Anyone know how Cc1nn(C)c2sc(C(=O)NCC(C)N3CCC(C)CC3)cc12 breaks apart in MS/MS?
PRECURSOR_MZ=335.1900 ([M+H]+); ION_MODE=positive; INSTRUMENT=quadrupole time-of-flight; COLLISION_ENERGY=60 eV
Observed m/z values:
>30%	179.028	110.007
5-30%	151.033
